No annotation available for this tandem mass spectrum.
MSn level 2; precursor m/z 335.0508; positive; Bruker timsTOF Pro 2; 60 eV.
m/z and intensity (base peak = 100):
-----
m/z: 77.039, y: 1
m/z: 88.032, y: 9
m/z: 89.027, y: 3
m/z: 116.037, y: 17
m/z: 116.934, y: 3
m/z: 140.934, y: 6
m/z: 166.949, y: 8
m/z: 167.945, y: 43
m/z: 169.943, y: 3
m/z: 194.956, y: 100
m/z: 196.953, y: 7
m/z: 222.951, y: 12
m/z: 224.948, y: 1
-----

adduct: [M+H]+
formula: C14H15BrN4O
smiles: NC12CCC1CN(C(=O)c1ccc3c(Br)cnn3c1)C2
